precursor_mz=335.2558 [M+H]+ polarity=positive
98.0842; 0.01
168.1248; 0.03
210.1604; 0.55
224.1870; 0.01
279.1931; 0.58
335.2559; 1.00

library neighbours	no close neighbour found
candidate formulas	C19H33F3O (+0.5 ppm), C17H30N6O (+1.2 ppm), C22H32F2 (+3.9 ppm), C19H39ClS (+7.3 ppm), C14H34N6OS (-8.8 ppm); 13 CHNOPSFCl formulas within 10 ppm
formula	C17H30N6O
precursor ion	C17H31N6O+
smiles	CC(C)(C)n1ncnc1CN1CCN(C2CCCCNC2=O)CC1
instrument	Bruker timsTOF Pro 2
collision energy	20 eV
ccs	182.9
